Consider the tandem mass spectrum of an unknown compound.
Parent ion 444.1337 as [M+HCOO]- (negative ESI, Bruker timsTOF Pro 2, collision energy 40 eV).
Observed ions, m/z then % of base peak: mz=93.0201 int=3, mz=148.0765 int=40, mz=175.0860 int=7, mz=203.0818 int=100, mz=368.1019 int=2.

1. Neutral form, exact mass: 399.1350
2. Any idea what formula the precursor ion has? C22H23ClN3O5-
3. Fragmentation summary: 203.0818 C11H11N2O2-; 175.0860 C10H11N2O-; 148.0765 C9H10NO-
4. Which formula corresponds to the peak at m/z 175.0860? C10H11N2O-
5. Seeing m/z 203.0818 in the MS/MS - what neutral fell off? C11H12ClNO3
6. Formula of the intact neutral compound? C21H22ClN3O3
7. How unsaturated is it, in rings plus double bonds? 12
8. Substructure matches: amide; lactam; benzene ring; pyridine; aryl chloride
9. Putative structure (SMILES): C1CC(=O)N(c2ccc(Cl)c(C(=O)NCc3ccnc(OCC4CC4)c3)c2)C1
